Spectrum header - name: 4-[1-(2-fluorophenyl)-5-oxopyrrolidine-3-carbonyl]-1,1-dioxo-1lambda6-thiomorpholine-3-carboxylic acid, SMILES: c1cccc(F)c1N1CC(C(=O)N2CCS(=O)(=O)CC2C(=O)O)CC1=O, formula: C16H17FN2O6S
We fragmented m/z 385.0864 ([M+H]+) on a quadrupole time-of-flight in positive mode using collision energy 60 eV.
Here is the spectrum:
178.0670 5
150.0724 8
124.0566 100
122.0408 21
112.0754 5
97.0452 5
95.0296 3
77.0391 17
CCS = 205.2
